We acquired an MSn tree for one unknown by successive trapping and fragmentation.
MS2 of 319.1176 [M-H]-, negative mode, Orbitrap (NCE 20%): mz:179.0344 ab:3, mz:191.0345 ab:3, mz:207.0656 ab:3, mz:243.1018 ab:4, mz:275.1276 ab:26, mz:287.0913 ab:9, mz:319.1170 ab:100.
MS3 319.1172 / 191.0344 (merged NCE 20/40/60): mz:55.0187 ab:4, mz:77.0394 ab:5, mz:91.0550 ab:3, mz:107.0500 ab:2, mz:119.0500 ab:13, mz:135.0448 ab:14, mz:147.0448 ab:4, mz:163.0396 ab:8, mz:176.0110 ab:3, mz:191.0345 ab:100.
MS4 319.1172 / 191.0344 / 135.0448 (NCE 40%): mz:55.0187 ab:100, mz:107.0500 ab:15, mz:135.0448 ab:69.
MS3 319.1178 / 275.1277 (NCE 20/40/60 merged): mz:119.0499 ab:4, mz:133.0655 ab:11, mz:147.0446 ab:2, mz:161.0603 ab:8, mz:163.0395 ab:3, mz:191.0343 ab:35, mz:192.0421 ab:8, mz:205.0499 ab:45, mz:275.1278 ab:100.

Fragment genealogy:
C17H19O6-, minus C7H12O2 gives C10H7O4-, minus C2O2 gives C8H7O2-
C17H19O6-, minus CO2 gives C16H19O4-
{"formula": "C17H20O6", "np_class": "Polyketides > Cyclic polyketides", "name": "mycophenolic acid", "smiles": "COc1c(C)c2c(c(O)c1CC=C(C)CCC(=O)O)C(=O)OC2"}
